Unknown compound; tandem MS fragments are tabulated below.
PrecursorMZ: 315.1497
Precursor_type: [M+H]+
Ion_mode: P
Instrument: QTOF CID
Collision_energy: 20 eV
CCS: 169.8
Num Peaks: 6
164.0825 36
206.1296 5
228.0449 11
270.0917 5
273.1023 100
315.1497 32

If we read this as [M+H]+, the neutral should be 315.1497 - 1.0073 = 314.1424 Da.
40 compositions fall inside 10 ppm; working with C13H22N4O3S (+3.7 ppm; RDBE 5).
Identify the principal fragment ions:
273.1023 C10H17N4O3S+, loss of propene (C3H6)
270.0917 C11H16N3O3S+, loss of dimethylamine or ethylamine (C2H7N)
228.0449 C8H10N3O3S+, loss of C5H13N
206.1296 C11H16N3O+, loss of C2H7NO2S
164.0825 C8H10N3O+, loss of C5H13NO2S
For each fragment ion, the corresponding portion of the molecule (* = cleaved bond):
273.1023 *Oc1nccnc1N1CCC(S(=O)(=O)NCC)C1
270.0917 *S(=O)(=O)C1CCN(c2nccnc2OC(C)C)C1
228.0449 *Oc1nccnc1N1CCC(S(*)(=O)=O)C1
206.1296 *C1CCN(c2nccnc2OC(C)C)C1
The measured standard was N-ethyl-1-[3-(propan-2-yloxy)pyrazin-2-yl]pyrrolidine-3-sulfonamide (C13H22N4O3S), SMILES CCNS(=O)(=O)C1CCN(c2nccnc2OC(C)C)C1.
